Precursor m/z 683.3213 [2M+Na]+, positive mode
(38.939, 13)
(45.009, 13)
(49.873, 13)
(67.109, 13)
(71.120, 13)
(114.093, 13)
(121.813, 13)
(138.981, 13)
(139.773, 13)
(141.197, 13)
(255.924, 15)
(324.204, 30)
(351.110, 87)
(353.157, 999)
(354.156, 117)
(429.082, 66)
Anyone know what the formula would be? C15H21F3N4O
Proposed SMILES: CN(Cc1nncn1C)C(=O)C1C2CCC(CC2)C1C(F)(F)F
Instrument: Bruker timsTOF Pro 2
Collision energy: 20/40/60 eV combined
Collision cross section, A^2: 240.2
